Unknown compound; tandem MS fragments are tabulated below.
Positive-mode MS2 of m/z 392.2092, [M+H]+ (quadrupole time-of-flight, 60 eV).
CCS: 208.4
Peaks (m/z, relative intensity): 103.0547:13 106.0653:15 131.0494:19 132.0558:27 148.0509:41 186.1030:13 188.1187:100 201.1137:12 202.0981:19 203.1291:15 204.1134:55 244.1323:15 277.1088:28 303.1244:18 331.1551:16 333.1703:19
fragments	204.1134 C11H14N3O+; 188.1187 C11H14N3+; 148.0509 C7H6N3O+
formula	C22H25N5O2
rdbe	13
groups	amide, aniline nitrogen, benzene ring, pyridine, piperidine
name	N-(1-phenyl-2-{3-[6-(piperidin-1-yl)pyridin-3-yl]-1,2,4-oxadiazol-5-yl}ethyl)acetamide
smiles	CC(=O)NC(Cc1nc(-c2ccc(N3CCCCC3)nc2)no1)c1ccccc1
